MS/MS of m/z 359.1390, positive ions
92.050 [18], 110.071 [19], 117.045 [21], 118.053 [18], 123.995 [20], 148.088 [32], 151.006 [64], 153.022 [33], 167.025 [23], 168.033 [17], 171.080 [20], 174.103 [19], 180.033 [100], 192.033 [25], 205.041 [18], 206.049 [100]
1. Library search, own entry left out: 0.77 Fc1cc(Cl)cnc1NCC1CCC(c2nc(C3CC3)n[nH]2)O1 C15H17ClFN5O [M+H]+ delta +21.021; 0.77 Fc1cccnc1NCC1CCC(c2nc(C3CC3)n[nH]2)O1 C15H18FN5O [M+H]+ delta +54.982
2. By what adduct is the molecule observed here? [M+H]+
3. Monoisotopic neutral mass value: 358.1309
4. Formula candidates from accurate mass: C12H16F2N8O3 (+1.1 ppm), C17H19ClN6O (+2.3 ppm), C14H25ClF2N2O2S (+6.7 ppm), C14H23ClN6OS (-7.1 ppm), C17H24FO5P (-7.9 ppm); 92 CHNOPSFCl formulas within 10 ppm
5. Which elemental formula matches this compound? C17H19ClN6O
6. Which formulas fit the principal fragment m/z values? 206.049 C10H9ClN3+; 180.033 C8H7ClN3+; 153.022 C7H6ClN2+; 151.006 C7H4ClN2+; 148.088 C8H10N3+
7. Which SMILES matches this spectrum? Cc1c(Cl)cnc(NCC2CCC(c3nc(C4CC4)n[nH]3)O2)c1C#N
8. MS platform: Bruker timsTOF Pro 2
9. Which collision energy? 60 eV
10. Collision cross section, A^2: 183.4
